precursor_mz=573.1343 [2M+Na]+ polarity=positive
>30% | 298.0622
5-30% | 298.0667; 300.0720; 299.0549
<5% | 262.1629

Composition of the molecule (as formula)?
C13H13N3O2S
Identify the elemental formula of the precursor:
C26H26N6NaO4S2+
What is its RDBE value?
9
Instrument:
Bruker timsTOF Pro 2
CE:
stepped 20/40/60 eV
Collision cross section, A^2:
236.1
